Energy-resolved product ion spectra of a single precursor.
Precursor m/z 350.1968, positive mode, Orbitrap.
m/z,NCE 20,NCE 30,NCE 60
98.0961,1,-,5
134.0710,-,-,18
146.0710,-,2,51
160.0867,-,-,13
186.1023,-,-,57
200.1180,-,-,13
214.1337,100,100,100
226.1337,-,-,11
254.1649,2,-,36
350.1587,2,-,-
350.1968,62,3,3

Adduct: [M+H]+
Fragments: 214.1337 C13H16N3+; 200.1180 C12H14N3+; 186.1023 C11H12N3+; 160.0867 C9H10N3+; 146.0710 C8H8N3+; 134.0710 C7H8N3+
Formula: C20H23N5O
Smiles: c1ccc2[nH]c(N3CCC(COc4ccc(C5CC5)nn4)CC3)nc2c1
